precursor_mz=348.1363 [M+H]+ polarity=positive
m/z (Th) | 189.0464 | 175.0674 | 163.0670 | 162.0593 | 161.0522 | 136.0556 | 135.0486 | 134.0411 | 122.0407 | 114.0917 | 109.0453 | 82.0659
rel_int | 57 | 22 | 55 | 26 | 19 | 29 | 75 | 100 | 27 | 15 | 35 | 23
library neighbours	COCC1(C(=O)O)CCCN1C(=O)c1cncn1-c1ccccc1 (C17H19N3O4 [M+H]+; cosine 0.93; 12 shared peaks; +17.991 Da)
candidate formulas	C10H15F6N7 (-0.8 ppm), C17H18FN3O4 (+2.6 ppm), C14H23Cl2N5O (+3.0 ppm), C25H17NO (-5.7 ppm); 74 CHNOPSFCl formulas within 10 ppm
formula	C17H18FN3O4
diagnostic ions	109.0453 = fluorobenzyl
smiles	COCC1(C(=O)O)CCCN1C(=O)c1cncn1-c1ccc(F)cc1
instrument	Bruker timsTOF Pro 2
collision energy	60 eV
ccs	176.0
